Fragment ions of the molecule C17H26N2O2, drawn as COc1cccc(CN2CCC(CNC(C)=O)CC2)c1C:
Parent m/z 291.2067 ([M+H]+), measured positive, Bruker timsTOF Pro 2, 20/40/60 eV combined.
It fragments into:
Abundant (> 30 %): 105.0703 [C8H9+], 135.0809 [C9H11O+], 291.2073 [C17H27N2O2+] | Less abundant (5–30 %): 77.0386 [C6H5+], 79.0543 [C6H7+], 103.0547 [C8H7+], 107.0859 [C8H11+], 155.1183 [C8H15N2O+]
CCS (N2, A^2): 169.8
